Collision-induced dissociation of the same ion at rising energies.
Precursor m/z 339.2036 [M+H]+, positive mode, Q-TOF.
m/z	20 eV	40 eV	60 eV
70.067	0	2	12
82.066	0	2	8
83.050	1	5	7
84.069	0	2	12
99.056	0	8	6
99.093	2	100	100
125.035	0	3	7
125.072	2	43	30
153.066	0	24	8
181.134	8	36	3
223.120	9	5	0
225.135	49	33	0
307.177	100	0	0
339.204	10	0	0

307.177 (C15H23N4O3+) dominates at low energy and 99.093 (C5H11N2+) at high energy.
List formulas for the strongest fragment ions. 307.177 C15H23N4O3+, 225.135 C10H17N4O2+, 181.134 C10H17N2O+, 153.066 C7H9N2O2+, 125.072 C6H9N2O+, 99.093 C5H11N2+, 84.069 C4H8N2+, 70.067 C4H8N+
Formula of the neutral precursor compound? C16H26N4O4
SMILES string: C1CN(C(=O)CC(C)(C)OC)CCN1CC(=O)Nc1cc(C)on1
